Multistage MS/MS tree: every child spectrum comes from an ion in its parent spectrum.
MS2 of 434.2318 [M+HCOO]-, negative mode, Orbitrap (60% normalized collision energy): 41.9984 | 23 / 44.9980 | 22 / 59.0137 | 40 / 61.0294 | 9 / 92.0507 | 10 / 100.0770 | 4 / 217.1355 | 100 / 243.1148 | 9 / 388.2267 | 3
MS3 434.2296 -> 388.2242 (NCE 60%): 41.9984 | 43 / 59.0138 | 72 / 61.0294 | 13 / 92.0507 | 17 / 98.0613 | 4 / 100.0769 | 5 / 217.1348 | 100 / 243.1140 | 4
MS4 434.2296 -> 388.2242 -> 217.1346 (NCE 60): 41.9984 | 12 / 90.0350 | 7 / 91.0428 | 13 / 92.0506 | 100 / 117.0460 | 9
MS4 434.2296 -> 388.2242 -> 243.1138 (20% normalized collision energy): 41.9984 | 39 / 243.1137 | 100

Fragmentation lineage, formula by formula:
C22H32N3O6- -(CH2O2)-> C21H30N3O4- -(C8H13NO3)-> C13H17N2O-
C22H32N3O6- -(CH2O2)-> C21H30N3O4- -(C7H15NO2)-> C14H15N2O2-
{"formula": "C21H31N3O4", "smiles": "O=C(Nc1ccc(C(=O)N2CCCCCC2)cc1)N1CCC(OCCO)CC1"}
